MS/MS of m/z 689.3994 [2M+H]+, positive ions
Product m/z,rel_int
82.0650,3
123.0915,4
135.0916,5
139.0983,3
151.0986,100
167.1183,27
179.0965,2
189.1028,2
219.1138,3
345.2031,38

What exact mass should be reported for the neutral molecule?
344.1961
Elemental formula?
C17H24N6O2
Proposed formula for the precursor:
C34H49N12O4+
Identify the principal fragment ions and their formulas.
345.2031 C17H25N6O2+; 167.1183 C9H15N2O+; 151.0986 C7H11N4+
2D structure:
COCCN(Cc1ccccn1)C(=O)C1Cn2c(C)nnc2CN1C
Instrument:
Bruker timsTOF Pro 2
Energy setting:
60 eV
CCS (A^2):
276.4
